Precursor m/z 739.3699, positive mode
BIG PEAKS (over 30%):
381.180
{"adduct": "[2M+Na]+", "formula": "C20H26N2O4", "precursor_ion": "C40H52N4NaO8+", "instrument": "Bruker timsTOF Pro 2", "collision_energy": "40 eV", "ccs": "284.0"}
